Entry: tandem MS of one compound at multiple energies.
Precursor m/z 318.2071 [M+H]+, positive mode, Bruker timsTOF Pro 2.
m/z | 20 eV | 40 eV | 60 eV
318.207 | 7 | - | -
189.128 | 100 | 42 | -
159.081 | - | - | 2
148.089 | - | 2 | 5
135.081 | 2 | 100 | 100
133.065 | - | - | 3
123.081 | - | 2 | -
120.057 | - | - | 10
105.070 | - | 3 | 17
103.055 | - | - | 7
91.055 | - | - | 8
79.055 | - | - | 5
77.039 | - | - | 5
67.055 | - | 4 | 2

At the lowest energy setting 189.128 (C13H17O+) is the base peak; at the highest, 135.081 (C9H11O+) is.
- Exercise: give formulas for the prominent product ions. 189.128 C13H17O+, 135.081 C9H11O+, 105.070 C8H9+
- Which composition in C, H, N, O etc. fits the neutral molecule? C19H27NO3
- Deduced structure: COc1cc(C2(C(=O)NC3CCOCC3)CCCC2)ccc1C
